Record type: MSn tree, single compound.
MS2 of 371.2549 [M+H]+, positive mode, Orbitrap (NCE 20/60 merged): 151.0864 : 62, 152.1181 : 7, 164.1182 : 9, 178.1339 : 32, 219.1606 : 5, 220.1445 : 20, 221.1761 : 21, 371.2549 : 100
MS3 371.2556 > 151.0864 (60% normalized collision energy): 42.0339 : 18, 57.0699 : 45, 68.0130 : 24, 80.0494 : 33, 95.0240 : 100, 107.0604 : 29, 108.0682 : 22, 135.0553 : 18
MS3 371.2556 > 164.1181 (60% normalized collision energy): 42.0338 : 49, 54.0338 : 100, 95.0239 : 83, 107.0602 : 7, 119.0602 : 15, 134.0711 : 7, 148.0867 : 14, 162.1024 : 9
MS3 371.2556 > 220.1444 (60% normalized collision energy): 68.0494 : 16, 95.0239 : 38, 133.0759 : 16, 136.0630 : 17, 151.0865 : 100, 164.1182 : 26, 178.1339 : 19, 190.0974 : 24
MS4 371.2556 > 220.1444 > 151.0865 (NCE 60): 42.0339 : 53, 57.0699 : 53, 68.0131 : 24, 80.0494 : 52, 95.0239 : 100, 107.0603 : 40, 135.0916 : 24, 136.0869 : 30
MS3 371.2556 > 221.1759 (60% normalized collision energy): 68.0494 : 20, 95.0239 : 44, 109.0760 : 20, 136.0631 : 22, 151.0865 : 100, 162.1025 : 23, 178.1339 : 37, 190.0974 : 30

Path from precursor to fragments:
C20H31N6O+ -(C12H20N4)-> C8H11N2O+
C20H31N6O+ -(C11H17N3O)-> C9H14N3+
C20H31N6O+ -(C8H13N3)-> C12H18N3O+ -(C4H7N)-> C8H11N2O+
C20H31N6O+ -(C8H10N2O)-> C12H21N4+
1. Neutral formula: C20H30N6O
2. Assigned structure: C1CN(c2cc(C)nc(C(C)C)n2)CCN1C(=O)c1cn[nH]c1C(C)(C)C
3. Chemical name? 4-[4-(3-tert-butyl-1H-pyrazole-4-carbonyl)piperazin-1-yl]-6-methyl-2-(propan-2-yl)pyrimidine
